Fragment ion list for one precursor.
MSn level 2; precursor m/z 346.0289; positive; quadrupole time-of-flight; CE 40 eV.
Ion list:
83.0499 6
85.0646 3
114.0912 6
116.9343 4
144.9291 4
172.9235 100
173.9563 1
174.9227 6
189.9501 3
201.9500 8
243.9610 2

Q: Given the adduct [M+H]+, what is the neutral mass? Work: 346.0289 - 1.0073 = 345.0216 Da.
Elemental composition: C13H16BrNO5, +1.3 ppm, RDBE 6.
Explaining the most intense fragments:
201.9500 C6H5BrNO2+, loss of C7H12O3
172.9235 C5H2BrO2+, loss of C8H15NO3
144.9291 C4H2BrO+, loss of C9H15NO4
116.9343 C3H2Br+, loss of C10H15NO5
114.0912 C6H12NO+, loss of C7H5BrO4
83.0499 C5H7O+, loss of C8H10BrNO4
Fragment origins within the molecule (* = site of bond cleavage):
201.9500 *CN(*)C(=O)c1coc(Br)c1
172.9235 *C(=O)c1coc(Br)c1
144.9291 *c1coc(Br)c1
114.0912 *CN(*)C1CCOCC1
ID: O=C(O)CCN(C(=O)c1coc(Br)c1)C1CCOCC1  FORMULA: C13H16BrNO5
